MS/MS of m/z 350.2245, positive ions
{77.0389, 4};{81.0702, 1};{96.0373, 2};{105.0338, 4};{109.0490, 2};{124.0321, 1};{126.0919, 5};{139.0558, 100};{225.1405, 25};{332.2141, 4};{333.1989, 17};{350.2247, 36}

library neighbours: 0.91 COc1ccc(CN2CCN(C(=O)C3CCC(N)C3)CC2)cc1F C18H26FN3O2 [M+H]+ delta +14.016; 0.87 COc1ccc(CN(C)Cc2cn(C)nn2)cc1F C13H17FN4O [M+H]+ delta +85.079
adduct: [M+H]+
neutral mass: 349.2166
candidate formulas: C12H28FN9S (-0.1 ppm), C19H28FN3O2 (+1.9 ppm), C9H26F3N9O2 (+3.1 ppm), C17H27F4N3 (+8.9 ppm), C15H24FN9 (+9.6 ppm); 23 CHNOPSFCl formulas within 10 ppm
formula: C19H28FN3O2
fragments: 333.1989 C19H26FN2O2+; 332.2141 C19H27FN3O+; 225.1405 C12H18FN2O+; 139.0558 C8H8FO+; 126.0919 C7H12NO+
neutral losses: H3N (ammonia) to 333.1989; H2O (water) to 332.2141
smiles: C1CC(N)CC(C(=O)N2CCN(Cc3ccc(OC)c(F)c3)CC2)C1
instrument: Bruker timsTOF Pro 2
collision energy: 20/40/60 eV combined
ccs: 195.1
